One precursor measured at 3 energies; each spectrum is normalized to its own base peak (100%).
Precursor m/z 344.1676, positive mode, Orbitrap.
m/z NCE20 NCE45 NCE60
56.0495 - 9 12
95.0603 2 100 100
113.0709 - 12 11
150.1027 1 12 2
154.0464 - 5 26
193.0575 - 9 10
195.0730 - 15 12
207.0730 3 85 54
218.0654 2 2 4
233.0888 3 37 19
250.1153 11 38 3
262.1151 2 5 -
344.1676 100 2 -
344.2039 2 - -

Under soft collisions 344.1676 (C18H20F2N5+) leads; under hard collisions 95.0603 (C5H7N2+) leads.
- Selected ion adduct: [M+H]+
- Which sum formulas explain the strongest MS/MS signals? 250.1153 C13H14F2N3+, 233.0888 C13H11F2N2+, 207.0730 C11H9F2N2+, 195.0730 C10H9F2N2+, 193.0575 C10H7F2N2+, 150.1027 C8H12N3+, 95.0603 C5H7N2+, 56.0495 C3H6N+
- What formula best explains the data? C18H19F2N5
- Putative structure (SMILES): Cc1cn[nH]c1CNC1CCc2nc(-c3ccc(F)cc3F)cn2C1
